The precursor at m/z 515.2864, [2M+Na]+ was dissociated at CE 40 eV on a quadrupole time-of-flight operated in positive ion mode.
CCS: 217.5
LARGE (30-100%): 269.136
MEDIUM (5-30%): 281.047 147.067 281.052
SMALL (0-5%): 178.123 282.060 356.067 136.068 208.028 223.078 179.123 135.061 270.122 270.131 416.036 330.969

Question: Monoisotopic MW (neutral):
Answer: 246.1481
Question: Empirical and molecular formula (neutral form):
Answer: C13H18N4O
Question: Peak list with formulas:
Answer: 269.136 C13H18N4NaO+, 178.123 C11H16NO+, 147.067 C7H7N4+
Question: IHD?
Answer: 7
Question: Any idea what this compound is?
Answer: 1-{[(2S)-1-(cyclopent-3-ene-1-carbonyl)pyrrolidin-2-yl]methyl}-1H-1,2,3-triazole
Question: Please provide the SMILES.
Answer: O=C(C1CC=CC1)N1CCCC1Cn1ccnn1
